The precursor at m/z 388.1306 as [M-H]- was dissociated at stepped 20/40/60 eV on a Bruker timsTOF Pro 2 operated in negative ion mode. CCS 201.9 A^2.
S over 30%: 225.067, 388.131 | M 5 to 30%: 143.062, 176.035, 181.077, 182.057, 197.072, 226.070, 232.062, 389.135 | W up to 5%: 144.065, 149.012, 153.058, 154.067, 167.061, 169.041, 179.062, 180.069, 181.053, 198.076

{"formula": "C22H19N3O4", "smiles": "O=C(Nc1cccc2ncccc12)C1CC(=O)N(c2ccc3c(c2)OCCO3)C1"}
